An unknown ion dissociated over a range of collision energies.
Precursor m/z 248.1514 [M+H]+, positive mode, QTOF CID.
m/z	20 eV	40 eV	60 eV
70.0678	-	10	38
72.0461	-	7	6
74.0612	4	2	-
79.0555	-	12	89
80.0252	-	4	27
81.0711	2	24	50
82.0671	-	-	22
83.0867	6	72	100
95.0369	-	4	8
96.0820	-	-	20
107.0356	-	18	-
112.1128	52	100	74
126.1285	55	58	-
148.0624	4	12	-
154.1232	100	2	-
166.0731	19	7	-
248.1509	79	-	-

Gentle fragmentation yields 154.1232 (C9H16NO+) as the main ion, while stronger fragmentation makes 83.0867 (C6H11+) the main ion.
{"formula": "C12H17N5O", "smiles": "n1cn(CC(=O)N(C)C2CCCCC2)nc1C#N"}
